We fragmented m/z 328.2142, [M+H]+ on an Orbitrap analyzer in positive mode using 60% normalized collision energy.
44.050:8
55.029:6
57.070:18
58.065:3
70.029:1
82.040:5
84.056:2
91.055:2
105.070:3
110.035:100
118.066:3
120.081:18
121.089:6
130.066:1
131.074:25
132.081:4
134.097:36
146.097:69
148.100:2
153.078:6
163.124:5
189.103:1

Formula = C18H25N5O
Fragments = 146.097 C10H12N+; 134.097 C9H12N+; 131.074 C9H9N+; 120.081 C8H10N+; 110.035 C4H4N3O+; 57.070 C4H9+; 55.029 C2H3N2+; 44.050 C2H6N+
Diagnostic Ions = 57.070 = butyl cation
Groups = aniline nitrogen, urea, benzene ring, pyrazole
Smiles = CN1CCN(C(=O)Nc2cnn(C(C)(C)C)c2)Cc2ccccc21
